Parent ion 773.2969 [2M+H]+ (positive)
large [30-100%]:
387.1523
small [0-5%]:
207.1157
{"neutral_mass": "386.1446", "formula": "C16H26N4O3S2", "rdbe": "6", "smiles": "CCCS(=O)(=O)N1CCC(NC(=O)Nc2nc3c(s2)CCCC3)CC1", "name": "1-[1-(propane-1-sulfonyl)piperidin-4-yl]-3-(4,5,6,7-tetrahydro-1,3-benzothiazol-2-yl)urea", "instrument": "Bruker timsTOF Pro 2", "collision_energy": "20 eV", "ccs": "276.3"}
